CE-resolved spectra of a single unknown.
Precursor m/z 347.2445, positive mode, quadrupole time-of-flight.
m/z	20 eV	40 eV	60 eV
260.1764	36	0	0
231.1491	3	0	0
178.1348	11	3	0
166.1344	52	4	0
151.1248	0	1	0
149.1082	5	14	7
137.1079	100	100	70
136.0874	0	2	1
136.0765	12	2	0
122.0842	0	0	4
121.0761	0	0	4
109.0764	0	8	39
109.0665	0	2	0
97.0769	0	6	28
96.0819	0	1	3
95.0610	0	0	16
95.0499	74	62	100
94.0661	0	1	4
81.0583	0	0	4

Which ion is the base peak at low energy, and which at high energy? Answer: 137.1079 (C8H13N2+) and 95.0499 (C6H7O+), respectively.
ADDUCT	[M+H]+
FRAGMENTS	260.1764 C15H22N3O+; 178.1348 C10H16N3+; 166.1344 C9H16N3+; 149.1082 C9H13N2+; 137.1079 C8H13N2+; 136.0765 C8H10NO+; 109.0764 C6H9N2+; 97.0769 C5H9N2+
FORMULA	C19H30N4O2
SMILES	Cc1ccc(C(CNCc2cn(C)nc2C(C)C)N2CCOCC2)o1
NAME	{[1-methyl-3-(propan-2-yl)-1H-pyrazol-4-yl]methyl}[2-(5-methylfuran-2-yl)-2-(morpholin-4-yl)ethyl]amine
